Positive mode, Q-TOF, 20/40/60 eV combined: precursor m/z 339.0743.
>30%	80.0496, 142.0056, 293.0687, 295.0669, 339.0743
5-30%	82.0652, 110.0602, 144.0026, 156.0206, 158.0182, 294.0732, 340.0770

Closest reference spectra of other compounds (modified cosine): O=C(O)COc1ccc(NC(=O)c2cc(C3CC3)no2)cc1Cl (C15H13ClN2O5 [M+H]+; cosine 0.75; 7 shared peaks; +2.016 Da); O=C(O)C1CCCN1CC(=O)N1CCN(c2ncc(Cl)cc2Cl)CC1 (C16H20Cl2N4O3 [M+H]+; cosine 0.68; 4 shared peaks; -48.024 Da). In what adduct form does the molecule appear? [M+H]+. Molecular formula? C15H15ClN2O5. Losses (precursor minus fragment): CH2O2 (formic acid (or H2O + CO)) to 293.0687. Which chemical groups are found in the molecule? carboxylic acid, amide, nitrile, benzene ring, aryl chloride. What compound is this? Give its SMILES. N#CC1(C(=O)Nc2ccc(OCC(=O)O)c(Cl)c2)CCOCC1. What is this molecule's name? 2-[2-chloro-4-(4-cyanooxane-4-amido)phenoxy]acetic acid.
